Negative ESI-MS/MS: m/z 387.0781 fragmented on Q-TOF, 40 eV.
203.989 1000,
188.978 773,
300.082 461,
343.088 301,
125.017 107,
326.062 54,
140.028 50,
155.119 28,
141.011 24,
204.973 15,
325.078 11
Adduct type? [M-H]-
How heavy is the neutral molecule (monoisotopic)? 388.0860
Possible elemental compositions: C16H21ClN2O5S (-1.5 ppm), C23H17O4P (-2.8 ppm), C11H18ClF5N2O5 (+7.6 ppm), C22H13F5O (-8.5 ppm), C17H13FN4O6 (+8.9 ppm); 189 CHNOPSFCl formulas within 10 ppm
Formula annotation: C16H21ClN2O5S
Elemental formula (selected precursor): C16H20ClN2O5S-
Give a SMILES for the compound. Cc1c(C(=O)O)cc(Cl)cc1S(=O)(=O)N1CCCC(CC(N)=O)CC1
